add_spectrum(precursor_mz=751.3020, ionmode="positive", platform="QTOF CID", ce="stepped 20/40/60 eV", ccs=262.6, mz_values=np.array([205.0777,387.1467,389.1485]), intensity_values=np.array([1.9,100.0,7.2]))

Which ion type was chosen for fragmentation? [2M+Na]+. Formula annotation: C17H24N4O3S. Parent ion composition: C34H48N8NaO6S2+. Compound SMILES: CCC1(C)NC(=O)N(CC(=O)N2CCCCC2c2nc(C)cs2)C1=O.
